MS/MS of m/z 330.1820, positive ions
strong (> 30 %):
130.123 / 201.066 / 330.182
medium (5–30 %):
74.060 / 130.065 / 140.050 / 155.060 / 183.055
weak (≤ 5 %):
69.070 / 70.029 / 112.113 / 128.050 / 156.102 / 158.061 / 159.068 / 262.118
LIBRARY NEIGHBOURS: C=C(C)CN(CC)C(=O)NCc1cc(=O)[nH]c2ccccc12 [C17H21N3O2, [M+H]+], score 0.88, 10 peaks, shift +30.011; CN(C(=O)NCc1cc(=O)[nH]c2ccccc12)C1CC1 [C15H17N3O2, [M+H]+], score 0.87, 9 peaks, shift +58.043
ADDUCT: [M+H]+
CANDIDATE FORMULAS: C11H23N9OS (+0.3 ppm), C13H26F3N3OS (-0.4 ppm), C18H23N3O3 (+2.4 ppm), C10H28ClN7OS (-5.3 ppm), C13H23F4N3O2 (+6.3 ppm); 36 CHNOPSFCl formulas within 10 ppm
FORMULA: C18H23N3O3
FRAGMENTS: 201.066 C11H9N2O2+; 183.055 C11H7N2O+; 156.102 C8H14NO2+; 155.060 C10H7N2+; 140.050 C10H6N+; 130.123 C7H16NO+; 130.065 C9H8N+; 74.060 C3H8NO+
RDBE: 9
SMILES: CCCC1CN(C(=O)NCc2cc(=O)[nH]c3ccccc23)CCO1
INSTRUMENT: Bruker timsTOF Pro 2
COLLISION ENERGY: 20/40/60 eV combined
CCS: 184.7
